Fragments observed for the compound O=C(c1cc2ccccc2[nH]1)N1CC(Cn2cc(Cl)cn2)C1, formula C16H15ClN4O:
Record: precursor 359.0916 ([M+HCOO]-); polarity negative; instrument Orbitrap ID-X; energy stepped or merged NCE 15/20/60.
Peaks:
peak_mz | RelativeIntensity
:-: | :-:
313.086 | 100
100.991 | 39
116.050 | 23
171.055 | 15
41.998 | 6
44.998 | 2
144.045 | 2
